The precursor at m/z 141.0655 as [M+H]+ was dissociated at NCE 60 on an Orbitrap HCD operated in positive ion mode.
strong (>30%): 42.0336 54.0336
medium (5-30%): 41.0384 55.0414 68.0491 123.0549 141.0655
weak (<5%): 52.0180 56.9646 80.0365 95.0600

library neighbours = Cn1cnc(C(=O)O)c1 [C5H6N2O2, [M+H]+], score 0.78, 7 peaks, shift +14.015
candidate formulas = C6H8N2O2 (-2.5 ppm)
formula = C6H8N2O2
precursor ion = C6H9N2O2+
fragments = 123.0549 C6H7N2O+; 95.0600 C5H7N2+
rdbe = 4
name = 1,4-Dimethyl-1H-pyrazole-3-carboxylic acid
smiles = Cc1cn(C)nc1C(=O)O
